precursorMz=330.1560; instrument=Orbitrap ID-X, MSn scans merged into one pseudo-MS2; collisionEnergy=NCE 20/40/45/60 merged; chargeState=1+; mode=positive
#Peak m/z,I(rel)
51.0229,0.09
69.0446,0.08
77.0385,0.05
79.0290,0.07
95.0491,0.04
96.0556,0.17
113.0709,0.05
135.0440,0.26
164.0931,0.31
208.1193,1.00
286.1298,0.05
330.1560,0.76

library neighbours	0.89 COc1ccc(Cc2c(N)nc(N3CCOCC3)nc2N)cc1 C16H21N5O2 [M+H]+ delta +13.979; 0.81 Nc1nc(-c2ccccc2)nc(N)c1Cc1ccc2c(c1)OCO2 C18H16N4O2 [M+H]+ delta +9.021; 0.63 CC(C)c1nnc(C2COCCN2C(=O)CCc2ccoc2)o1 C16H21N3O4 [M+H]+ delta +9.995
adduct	[M+H]+
neutral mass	329.1488
formula	C16H19N5O3
diagnostic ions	135.0440 = methylenedioxybenzyl or methoxybenzoyl, 77.0385 = phenyl
smiles	Nc1nc(N2CCOCC2)nc(N)c1Cc1ccc2c(c1)OCO2
